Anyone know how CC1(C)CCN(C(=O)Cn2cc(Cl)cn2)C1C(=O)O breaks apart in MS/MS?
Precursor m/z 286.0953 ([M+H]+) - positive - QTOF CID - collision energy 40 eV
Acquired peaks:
79.0291 <3%>
82.0659 <2%>
87.9955 <4%>
96.0813 <2%>
98.0970 <51%>
110.0969 <10%>
115.0062 <100%>
240.0900 <2%>
